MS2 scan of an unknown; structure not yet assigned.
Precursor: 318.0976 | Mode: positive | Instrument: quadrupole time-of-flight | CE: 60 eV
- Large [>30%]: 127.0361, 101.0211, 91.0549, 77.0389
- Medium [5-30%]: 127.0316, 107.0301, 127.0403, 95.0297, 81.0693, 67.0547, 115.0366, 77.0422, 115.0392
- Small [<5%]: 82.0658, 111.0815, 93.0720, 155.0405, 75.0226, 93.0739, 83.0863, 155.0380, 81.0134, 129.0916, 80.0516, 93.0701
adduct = [M+H]+
neutral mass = 317.0897
precursor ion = C14H18F2NO3S+
fragments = 127.0361 C7H5F2+, 95.0297 C6H4F+, 81.0693 C6H9+, 77.0389 C6H5+, 67.0547 C5H7+
diagnostic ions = 77.0389 = phenyl
formula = C14H17F2NO3S
rdbe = 6
groups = sulfonamide; benzene ring; aryl fluoride
smiles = Cc1cc(F)c(S(=O)(=O)NCC2CC3CCC2O3)cc1F
